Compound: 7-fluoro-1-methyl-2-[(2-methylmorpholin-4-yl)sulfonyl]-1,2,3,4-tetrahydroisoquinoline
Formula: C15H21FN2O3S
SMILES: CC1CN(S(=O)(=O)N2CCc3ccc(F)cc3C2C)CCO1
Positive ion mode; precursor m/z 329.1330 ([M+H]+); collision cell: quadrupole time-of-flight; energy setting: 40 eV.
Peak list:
"164.088","100" | "164.039","14" | "162.072","41" | "150.073","47" | "149.077","65" | "149.064","27" | "147.061","38" | "136.056","24" | "135.048","14" | "109.045","61" | "98.060","24" | "84.081","14"
